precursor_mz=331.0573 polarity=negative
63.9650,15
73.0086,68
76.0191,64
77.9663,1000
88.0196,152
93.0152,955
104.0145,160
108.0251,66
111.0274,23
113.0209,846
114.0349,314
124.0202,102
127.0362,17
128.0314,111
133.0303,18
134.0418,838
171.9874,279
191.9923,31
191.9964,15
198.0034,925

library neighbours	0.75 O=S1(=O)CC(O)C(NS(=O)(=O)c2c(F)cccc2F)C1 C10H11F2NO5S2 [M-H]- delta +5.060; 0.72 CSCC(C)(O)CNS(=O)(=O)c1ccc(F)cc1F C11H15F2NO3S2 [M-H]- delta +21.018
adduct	[M-H]-
formula	C13H14F2N2O4S
precursor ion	C13H13F2N2O4S-
fragments	198.0034 C8H5FNO2S-, 171.9874 C6H3FNO2S-, 113.0209 C6H3F2-, 104.0145 C6H2NO-, 93.0152 C6H2F-, 77.9663 NO2S-, 76.0191 C5H2N-, 73.0086 C6H-
smiles	Fc1cc(F)ccc1S(=O)(=O)NC1CC(=O)N(C(C)C)C1=O
instrument	Bruker timsTOF Pro 2
collision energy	60 eV
ccs	170.4
